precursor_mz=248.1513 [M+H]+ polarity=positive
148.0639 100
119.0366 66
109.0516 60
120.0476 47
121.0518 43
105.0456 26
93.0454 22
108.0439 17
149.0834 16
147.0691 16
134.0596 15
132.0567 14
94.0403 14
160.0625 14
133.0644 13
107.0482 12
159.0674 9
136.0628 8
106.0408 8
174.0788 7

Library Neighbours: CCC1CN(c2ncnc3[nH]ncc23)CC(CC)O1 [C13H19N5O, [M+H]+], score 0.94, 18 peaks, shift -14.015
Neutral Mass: 247.1433
Candidate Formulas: C12H17N5O (+2.9 ppm), C10H22N3O2P (-3.8 ppm), C12H25NS2 (+4.8 ppm); 7 CHNOPSFCl formulas within 10 ppm
Formula: C12H17N5O
Fragments: 174.0788 C8H8N5+, 160.0625 C7H6N5+, 159.0674 C8H7N4+, 148.0639 C6H6N5+, 147.0691 C7H7N4+, 136.0628 C5H6N5+, 121.0518 C5H5N4+, 119.0366 C5H3N4+
Smiles: CCC1CN(c2ncnc3[nH]ncc23)CC(C)O1
Instrument: Bruker timsTOF Pro 2
Collision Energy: 60 eV
Ccs: 156.8
